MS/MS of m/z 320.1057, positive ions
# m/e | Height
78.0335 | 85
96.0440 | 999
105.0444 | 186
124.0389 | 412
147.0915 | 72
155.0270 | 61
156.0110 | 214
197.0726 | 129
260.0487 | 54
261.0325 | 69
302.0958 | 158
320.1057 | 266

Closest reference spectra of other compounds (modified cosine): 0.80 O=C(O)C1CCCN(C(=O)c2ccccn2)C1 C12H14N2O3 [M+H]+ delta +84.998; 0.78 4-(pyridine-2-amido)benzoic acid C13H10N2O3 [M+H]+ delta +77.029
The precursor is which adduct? [M+H]+
Molecular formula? C15H17N3O3S
In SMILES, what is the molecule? C(C)(C)NS(=O)(=O)c1ccc(NC(=O)c2ccccn2)cc1
Which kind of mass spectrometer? Orbitrap ID-X
Which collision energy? merged NCE 20/30/60
